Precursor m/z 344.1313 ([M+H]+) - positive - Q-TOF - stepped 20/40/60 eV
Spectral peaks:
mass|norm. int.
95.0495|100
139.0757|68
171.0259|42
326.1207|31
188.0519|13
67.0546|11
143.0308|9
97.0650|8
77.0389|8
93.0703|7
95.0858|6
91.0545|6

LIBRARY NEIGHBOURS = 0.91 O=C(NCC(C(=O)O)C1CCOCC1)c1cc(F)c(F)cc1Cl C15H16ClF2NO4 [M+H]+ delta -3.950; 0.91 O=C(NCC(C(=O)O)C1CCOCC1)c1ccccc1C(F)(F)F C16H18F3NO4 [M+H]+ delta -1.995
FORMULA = C16H19F2NO5
FRAGMENTS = 326.1207 C16H18F2NO4+, 188.0519 C8H8F2NO2+, 171.0259 C8H5F2O2+, 139.0757 C8H11O2+, 95.0495 C6H7O+
DIAGNOSTIC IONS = 77.0389 = phenyl
SMILES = COc1ccc(F)c(C(=O)NCC(C(=O)O)C2CCOCC2)c1F
